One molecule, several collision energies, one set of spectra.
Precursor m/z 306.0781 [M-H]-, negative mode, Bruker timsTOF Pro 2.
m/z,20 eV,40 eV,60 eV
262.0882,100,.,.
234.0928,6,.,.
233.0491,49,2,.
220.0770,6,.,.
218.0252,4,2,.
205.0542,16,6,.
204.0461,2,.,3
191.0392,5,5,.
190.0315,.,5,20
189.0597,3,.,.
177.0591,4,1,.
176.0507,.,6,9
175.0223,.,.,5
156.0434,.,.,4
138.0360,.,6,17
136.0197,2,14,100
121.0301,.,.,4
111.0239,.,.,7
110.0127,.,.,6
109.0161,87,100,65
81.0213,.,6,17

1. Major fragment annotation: 262.0882 C14H13FNO3-; 233.0491 C12H8FNO3-; 138.0360 C7H5FNO-
2. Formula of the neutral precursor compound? C15H14FNO5
3. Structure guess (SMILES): CCOc1ccc(CNC(=O)c2ccc(C(=O)O)o2)cc1F
